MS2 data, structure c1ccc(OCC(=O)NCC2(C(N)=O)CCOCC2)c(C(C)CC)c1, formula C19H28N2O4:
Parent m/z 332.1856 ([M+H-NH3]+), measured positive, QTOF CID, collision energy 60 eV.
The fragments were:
Major [>30%]: 77.039 [C6H5+]	79.054 [C6H7+]	91.055 [C7H7+]	162.056 [C9H8NO2+] | Moderate [5-30%]: 67.055 [C5H7+]	82.066 [C5H8N+]	93.070 [C7H9+]	94.066 [C6H8N+]	97.065 [C6H9O+]	105.069 [C8H9+]	106.066 [C7H8N+]	107.049 [C7H7O+]	121.065 [C8H9O+]	134.060 [C8H8NO+]
